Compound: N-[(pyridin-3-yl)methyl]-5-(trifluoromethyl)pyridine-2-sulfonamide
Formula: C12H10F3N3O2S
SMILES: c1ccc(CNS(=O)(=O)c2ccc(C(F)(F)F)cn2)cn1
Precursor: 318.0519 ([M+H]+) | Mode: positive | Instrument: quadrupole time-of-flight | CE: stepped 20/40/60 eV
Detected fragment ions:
strong (>30%): 92.050 [C6H6N+] 318.052 [C12H11F3N3O2S+]
medium (5-30%): 107.061 [C6H7N2+] 79.042 [C5H5N+] 80.050 [C5H6N+] 65.039
Ion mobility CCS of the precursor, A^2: 171.4
